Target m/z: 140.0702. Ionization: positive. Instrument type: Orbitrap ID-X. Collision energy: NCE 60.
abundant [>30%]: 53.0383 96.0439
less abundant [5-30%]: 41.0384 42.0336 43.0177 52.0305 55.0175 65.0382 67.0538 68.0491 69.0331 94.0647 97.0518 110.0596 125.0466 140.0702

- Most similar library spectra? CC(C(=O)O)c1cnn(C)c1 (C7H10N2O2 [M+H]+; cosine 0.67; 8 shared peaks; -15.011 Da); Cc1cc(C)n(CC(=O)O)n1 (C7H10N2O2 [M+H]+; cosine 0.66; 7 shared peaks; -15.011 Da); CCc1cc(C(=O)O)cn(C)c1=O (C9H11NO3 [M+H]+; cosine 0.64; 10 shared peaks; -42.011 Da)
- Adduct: [M+H]+
- Which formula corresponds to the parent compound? C7H9NO2
- Write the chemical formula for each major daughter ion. 125.0466 C6H7NO2+; 110.0596 C6H8NO+; 97.0518 C5H7NO+; 96.0439 C5H6NO+; 94.0647 C6H8N+; 68.0491 C4H6N+
- Rings/DBs: 4
- Assign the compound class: Methylpyridines
- Translate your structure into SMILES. n1(C)ccc(=O)c(O)c1C
- Identified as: deferiprone
